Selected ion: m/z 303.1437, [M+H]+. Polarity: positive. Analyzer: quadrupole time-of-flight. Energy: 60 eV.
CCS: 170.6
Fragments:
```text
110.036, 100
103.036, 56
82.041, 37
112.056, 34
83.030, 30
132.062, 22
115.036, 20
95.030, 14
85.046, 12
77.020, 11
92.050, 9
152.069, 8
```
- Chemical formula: C13H17F3N4O
- Canonical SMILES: CC(C)n1nccc1NC(=O)N1CC2CC2(C(F)(F)F)C1
